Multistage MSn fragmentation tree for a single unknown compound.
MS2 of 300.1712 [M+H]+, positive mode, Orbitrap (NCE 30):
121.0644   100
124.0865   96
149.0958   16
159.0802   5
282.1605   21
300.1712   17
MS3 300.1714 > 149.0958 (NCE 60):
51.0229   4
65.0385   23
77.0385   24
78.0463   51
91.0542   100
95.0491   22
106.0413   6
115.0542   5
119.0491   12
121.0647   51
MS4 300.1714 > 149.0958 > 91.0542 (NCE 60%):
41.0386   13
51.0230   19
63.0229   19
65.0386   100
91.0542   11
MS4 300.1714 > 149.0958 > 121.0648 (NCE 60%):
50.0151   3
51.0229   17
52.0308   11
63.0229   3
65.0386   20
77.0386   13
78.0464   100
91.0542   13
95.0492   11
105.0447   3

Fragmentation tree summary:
C17H22N3O2+ -(C7H9N3O)-> C10H13O+ -(C3H6O)-> C7H7+
C17H22N3O2+ -(C7H9N3O)-> C10H13O+ -(C2H4)-> C8H9O+
Predicted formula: C17H21N3O2. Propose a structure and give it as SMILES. COc1ccc(CC(C)C(=O)Nc2cc(C3CC3)[nH]n2)cc1.
